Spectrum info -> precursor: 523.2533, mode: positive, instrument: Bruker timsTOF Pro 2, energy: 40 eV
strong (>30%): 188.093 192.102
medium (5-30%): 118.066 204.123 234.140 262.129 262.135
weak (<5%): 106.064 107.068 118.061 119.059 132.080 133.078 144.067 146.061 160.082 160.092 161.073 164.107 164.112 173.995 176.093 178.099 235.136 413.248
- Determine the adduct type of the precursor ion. [2M+H]+
- Neutral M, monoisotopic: 261.1226
- Assigned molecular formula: C12H15N5O2
- Deduced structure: CCOCC(=O)Nc1ccc(Cc2nnn[nH]2)cc1
- Library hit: 2-ethoxy-N-{4-[(1H-1,2,3,4-tetrazol-5-yl)methyl]phenyl}acetamide
